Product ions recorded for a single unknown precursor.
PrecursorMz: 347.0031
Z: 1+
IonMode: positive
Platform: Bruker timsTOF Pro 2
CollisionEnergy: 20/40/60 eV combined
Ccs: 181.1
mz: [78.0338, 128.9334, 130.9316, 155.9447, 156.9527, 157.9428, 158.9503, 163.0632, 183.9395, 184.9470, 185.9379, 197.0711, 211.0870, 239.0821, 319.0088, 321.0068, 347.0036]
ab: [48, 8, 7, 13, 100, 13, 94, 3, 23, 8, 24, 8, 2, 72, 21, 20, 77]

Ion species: [M+H]+
Elemental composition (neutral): C15H11BrN2O3
Which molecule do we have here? 2-oxo-1,2,3,4-tetrahydroquinolin-7-yl 3-bromopyridine-4-carboxylate
Report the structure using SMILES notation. O=C1CCc2ccc(OC(=O)c3ccncc3Br)cc2N1
